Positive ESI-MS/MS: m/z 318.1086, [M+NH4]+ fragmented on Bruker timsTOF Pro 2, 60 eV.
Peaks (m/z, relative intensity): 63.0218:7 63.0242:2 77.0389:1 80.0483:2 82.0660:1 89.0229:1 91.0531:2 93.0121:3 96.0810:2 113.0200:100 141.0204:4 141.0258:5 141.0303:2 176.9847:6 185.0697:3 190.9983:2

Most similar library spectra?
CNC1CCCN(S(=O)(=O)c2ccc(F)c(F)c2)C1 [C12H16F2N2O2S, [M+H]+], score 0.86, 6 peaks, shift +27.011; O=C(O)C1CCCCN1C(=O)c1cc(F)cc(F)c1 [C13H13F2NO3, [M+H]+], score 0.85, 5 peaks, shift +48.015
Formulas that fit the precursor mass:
C13H14F2N2O2S (+1.2 ppm), C8H18ClN4O4P (-2.1 ppm), C8H15ClF2N6S (+4.1 ppm), C10H13ClF4N4 (-5.7 ppm); 51 CHNOPSFCl formulas within 10 ppm
Formula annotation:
C13H14F2N2O2S
Assign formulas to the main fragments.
113.0200 C6H3F2+, 63.0218 C5H3+
SMILES:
N#CCCN(CC1CC1)S(=O)(=O)c1cccc(F)c1F
Name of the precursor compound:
N-(2-cyanoethyl)-N-(cyclopropylmethyl)-2,3-difluorobenzene-1-sulfonamide
